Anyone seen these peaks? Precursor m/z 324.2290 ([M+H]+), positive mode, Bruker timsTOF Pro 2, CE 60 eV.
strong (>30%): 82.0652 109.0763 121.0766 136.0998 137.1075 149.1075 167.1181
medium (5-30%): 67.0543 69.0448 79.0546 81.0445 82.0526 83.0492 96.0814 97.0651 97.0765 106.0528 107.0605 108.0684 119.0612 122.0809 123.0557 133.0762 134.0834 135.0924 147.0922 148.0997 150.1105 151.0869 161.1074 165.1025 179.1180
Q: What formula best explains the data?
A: C17H29N3O3
Q: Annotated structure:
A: CCn1ccnc1C1OCCC1CNCC1(OC)CCOCC1
